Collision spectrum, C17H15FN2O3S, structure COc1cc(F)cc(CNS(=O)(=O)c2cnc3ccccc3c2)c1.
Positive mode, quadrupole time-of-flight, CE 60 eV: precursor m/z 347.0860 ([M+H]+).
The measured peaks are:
Abundant [above 30% of base peak]: 91.0549 / 103.0547 / 109.0455 / 117.0579 / 118.0659 / 129.0582 / 130.0659 / 139.0562
CCS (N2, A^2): 170.0
